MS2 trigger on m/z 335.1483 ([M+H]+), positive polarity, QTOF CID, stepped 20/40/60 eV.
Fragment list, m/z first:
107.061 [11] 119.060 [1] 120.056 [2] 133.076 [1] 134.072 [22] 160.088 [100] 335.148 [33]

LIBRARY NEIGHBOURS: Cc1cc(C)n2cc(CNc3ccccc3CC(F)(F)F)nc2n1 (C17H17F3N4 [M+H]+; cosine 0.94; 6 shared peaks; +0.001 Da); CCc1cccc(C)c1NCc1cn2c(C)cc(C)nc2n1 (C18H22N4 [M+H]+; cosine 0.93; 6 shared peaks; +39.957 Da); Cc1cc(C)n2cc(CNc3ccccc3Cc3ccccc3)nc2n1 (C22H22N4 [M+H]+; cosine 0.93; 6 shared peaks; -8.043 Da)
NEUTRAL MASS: 334.1405
FORMULA: C17H17F3N4
FRAGMENTS: 160.088 C9H10N3+; 134.072 C7H8N3+
RDBE: 10
SMILES: Cc1cc(C)n2cc(CNc3cccc(CC(F)(F)F)c3)nc2n1
NAME: N-({5,7-dimethylimidazo[1,2-a]pyrimidin-2-yl}methyl)-3-(2,2,2-trifluoroethyl)aniline
